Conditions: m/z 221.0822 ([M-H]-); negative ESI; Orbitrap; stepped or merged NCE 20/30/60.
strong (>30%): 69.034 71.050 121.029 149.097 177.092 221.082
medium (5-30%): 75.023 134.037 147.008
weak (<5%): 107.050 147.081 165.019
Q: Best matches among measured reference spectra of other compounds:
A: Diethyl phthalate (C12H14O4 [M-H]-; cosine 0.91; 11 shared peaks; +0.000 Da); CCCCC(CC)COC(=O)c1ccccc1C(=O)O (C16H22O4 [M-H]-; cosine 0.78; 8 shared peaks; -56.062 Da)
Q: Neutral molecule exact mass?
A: 222.0892
Q: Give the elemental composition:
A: C12H14O4
Q: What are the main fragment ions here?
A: 177.092 C11H13O2-; 149.097 C10H13O-; 121.029 C7H5O2-; 71.050 C4H7O-; 69.034 C4H5O-
Q: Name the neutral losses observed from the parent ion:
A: CO2 (carbon dioxide) to 177.092
Q: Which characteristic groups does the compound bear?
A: carboxylic acid, ester, benzene ring
Q: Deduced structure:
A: CCCCOC(=O)c1ccccc1C(=O)O
Q: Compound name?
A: Monobutyl phthalate
